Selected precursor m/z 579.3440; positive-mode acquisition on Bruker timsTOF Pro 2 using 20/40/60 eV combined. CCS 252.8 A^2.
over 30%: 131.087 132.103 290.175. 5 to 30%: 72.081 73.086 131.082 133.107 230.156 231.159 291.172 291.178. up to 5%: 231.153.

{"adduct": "[2M+H]+", "formula": "C17H23NO3", "rdbe": "7", "smiles": "c1(CC(=O)NC(C(=O)OC)C(C)C)ccc2c(c1)CCC2"}
